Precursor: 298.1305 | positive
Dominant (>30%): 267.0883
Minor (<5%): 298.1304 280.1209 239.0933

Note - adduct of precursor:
[M+H]+
Mass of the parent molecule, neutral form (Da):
297.1226
Candidate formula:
C15H15N5O2
Which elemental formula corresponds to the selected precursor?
C15H16N5O2+
What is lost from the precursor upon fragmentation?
CH5N (methylamine) to 267.0883
Output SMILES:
CNC(=O)CCc1nc2c(cnn2-c2ccccc2)c(=O)[nH]1
Which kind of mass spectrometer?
Bruker timsTOF Pro 2
Energy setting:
20 eV
Collision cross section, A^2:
165.3
